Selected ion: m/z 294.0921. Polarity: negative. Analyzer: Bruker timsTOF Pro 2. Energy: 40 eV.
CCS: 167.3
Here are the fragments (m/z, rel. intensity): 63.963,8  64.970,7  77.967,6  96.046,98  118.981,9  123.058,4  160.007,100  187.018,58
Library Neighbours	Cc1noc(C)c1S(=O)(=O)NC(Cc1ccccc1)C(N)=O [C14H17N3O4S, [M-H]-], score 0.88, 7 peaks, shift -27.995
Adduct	[M-H]-
Candidate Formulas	C13H17N3O3S (+1.1 ppm), C21H13NO (-1.1 ppm), C8H17F4N3O2S (+5.5 ppm), C9H17N3O8 (-7.4 ppm); 36 CHNOPSFCl formulas within 10 ppm
Formula	C13H17N3O3S
Fragments	187.018 C6H7N2O3S-; 160.007 C5H6NO3S-; 96.046 C5H6NO-; 77.967 NO2S-; 64.970 HO2S-; 63.963 O2S-
Name	N-(2-amino-2-phenylethyl)-3,5-dimethyl-1,2-oxazole-4-sulfonamide
Smiles	Cc1noc(C)c1S(=O)(=O)NCC(N)c1ccccc1
